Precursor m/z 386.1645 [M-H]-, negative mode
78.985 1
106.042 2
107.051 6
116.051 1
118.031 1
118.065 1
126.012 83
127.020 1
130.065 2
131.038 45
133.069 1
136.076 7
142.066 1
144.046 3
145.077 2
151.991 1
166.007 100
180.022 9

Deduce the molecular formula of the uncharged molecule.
C21H26ClN3O2
Which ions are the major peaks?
180.022 C9H7ClNO-; 166.007 C8H5ClNO-; 144.046 C9H6NO-; 136.076 C8H10NO-; 126.012 C6H5ClN-
Identify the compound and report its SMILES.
CN(CCC(=O)Nc1cccc(Cl)c1)Cc1ccccc1N1CCOCC1
Instrument:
Bruker timsTOF Pro 2
CE:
60 eV
Collision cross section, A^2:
193.0
